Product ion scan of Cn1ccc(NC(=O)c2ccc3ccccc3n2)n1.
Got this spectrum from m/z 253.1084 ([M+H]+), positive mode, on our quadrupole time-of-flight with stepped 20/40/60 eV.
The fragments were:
[75.023: 3, 77.039: 5, 101.039: 15, 102.034: 2, 128.050: 100, 156.045: 6, 235.098: 26, 253.109: 15]
Ion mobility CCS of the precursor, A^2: 156.8
